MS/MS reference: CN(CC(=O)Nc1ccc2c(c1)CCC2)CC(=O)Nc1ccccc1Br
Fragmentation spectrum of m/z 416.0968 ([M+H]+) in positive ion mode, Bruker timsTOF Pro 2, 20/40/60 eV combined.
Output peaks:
mz,intensity
105.0577,3
146.0973,100
183.9763,38
217.1344,79
255.0127,23
416.0994,8
Ion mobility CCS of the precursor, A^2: 194.2
